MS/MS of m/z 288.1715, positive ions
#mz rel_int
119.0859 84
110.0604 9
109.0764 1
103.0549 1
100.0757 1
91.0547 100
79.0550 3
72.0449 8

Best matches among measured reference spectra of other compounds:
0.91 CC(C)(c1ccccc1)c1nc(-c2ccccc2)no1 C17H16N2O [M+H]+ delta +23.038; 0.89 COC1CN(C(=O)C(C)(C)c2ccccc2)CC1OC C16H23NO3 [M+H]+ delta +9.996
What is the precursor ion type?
[M+H]+
What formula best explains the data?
C16H21N3O2
Top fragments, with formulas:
119.0859 C9H11+, 110.0604 C6H8NO+
Please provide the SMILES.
CCc1noc(C)c1NC(=O)NC(C)(C)c1ccccc1
Instrument:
Bruker timsTOF Pro 2
Which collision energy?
40 eV
Collision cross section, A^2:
165.7
